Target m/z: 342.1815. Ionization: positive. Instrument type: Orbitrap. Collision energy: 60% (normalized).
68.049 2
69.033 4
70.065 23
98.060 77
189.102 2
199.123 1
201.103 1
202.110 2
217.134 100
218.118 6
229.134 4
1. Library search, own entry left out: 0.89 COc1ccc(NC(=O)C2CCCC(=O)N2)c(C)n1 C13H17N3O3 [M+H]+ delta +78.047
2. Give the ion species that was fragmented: [M+H]+
3. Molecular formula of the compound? C19H23N3O3
4. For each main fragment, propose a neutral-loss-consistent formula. 229.134 C14H17N2O+; 217.134 C13H17N2O+; 98.060 C5H8NO+; 70.065 C4H8N+; 69.033 C4H5O+
5. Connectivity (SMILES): Cc1oc2nc3c(c(NC(=O)CN4CCCC4=O)c2c1C)CCCC3
6. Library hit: Coluracetam
